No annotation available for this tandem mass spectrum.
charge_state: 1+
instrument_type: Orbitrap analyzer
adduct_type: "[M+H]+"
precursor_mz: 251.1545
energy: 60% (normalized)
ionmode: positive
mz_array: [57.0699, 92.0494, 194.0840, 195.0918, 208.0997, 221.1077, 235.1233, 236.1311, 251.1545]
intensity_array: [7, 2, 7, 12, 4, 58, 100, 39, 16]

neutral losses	CH3 (a methyl radical) to 236.1311; C4H8 (butene) to 195.0918
diagnostic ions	57.0699 = butyl cation
formula	C17H18N2
groups	benzene ring; imidazole
smiles	CC(C)(C)c1ccc(-c2nc3ccccc3[nH]2)cc1
